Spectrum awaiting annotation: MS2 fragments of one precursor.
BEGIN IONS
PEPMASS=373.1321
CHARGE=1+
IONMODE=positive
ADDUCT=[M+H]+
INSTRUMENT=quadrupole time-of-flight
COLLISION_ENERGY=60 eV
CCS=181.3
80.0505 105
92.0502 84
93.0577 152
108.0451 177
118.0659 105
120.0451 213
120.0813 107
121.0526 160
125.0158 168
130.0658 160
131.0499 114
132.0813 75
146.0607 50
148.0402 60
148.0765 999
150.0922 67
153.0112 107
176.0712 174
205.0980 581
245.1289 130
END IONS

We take [M+H]+, so the intact neutral weighs 373.1321 - 1.0073 = 372.1248 Da.
Accurate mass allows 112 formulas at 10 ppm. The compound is C20H21ClN2O3 (+2.0 ppm, 11 rings plus double bonds).
Fragments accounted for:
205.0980 C11H13N2O2+, loss of C9H9ClO
176.0712 C10H10NO2+, loss of C10H12ClNO
148.0765 C9H10NO+, loss of C11H12ClNO2
120.0451 C7H6NO+, loss of C13H16ClNO2
108.0451 C6H6NO+, loss of C14H16ClNO2
Spectrum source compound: C1CN(C(=O)C2CCOC2c2cccnc2)CC1Oc1ccccc1Cl, C20H21ClN2O3.
